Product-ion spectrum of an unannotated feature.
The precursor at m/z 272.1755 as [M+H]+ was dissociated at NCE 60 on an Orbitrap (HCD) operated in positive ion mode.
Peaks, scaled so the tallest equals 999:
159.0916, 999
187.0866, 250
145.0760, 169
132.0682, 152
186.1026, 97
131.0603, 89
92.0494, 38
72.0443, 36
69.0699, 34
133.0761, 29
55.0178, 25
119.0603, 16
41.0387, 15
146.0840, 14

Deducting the [M+H]+ adduct from the precursor gives 272.1755 - 1.0073 = 271.1682 Da.
Tolerance 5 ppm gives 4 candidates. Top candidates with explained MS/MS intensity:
C16H21N3O -0.9 ppm, 100%
C8H23ClFN7 -1.9 ppm, 13%
C11H21F4N3 +3.9 ppm, 2%
C9H18FN9 +4.8 ppm, 71%
Second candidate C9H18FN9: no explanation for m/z 187.0866. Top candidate C16H21N3O: C11H11N2O+.
We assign C16H21N3O, which fits the MS/MS peaks best (-0.9 ppm; RDBE = 8).
Proposed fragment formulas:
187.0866 C11H11N2O+, loss of C5H11N
186.1026 C11H12N3+, loss of C5H10O
159.0916 C10H11N2+, loss of C6H11NO
145.0760 C9H9N2+, loss of C7H13NO
132.0682 C8H8N2+, loss of C8H14NO
131.0603 C8H7N2+, loss of C8H15NO
92.0494 C6H6N+, loss of C10H16N2O
Rough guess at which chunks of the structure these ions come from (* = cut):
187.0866 *C(=O)CCCc1nc2ccccc2[nH]1
159.0916 *CCCc1nc2ccccc2[nH]1
145.0760 *CCc1nc2ccccc2[nH]1
132.0682 *Cc1nc2ccccc2[nH]1
It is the C16H21N3O compound drawn as O=C(CCCc1nc2ccccc2[nH]1)NC1CCCC1.
